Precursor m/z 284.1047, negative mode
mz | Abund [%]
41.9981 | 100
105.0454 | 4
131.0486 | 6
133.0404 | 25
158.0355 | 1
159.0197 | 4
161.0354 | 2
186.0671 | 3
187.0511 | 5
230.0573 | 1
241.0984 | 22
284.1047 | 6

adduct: [M-H]-
formula: C15H15N3O3
fragments: 186.0671 C10H8N3O-; 159.0197 C8H3N2O2-; 133.0404 C7H5N2O-; 131.0486 C7H5N3-; 41.9981 CNO-
groups: amide; benzene ring
smiles: O=C(Nc1ccc(-c2noc(=O)[nH]2)cc1)C1CC=CCC1
instrument: Orbitrap ID-X
collision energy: NCE 45
